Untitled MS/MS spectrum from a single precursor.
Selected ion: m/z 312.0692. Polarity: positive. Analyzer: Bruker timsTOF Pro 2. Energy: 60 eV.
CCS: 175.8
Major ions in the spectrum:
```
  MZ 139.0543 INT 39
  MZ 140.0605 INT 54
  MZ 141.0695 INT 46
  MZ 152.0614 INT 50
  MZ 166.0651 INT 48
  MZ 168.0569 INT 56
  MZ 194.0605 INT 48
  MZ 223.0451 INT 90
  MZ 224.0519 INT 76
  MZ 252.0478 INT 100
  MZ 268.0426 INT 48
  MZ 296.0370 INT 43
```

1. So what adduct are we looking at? [M+H]+
2. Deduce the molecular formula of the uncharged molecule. C17H13NO3S
3. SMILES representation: COc1ccc(C=Cc2ncc(C(=O)O)s2)c2ccccc12
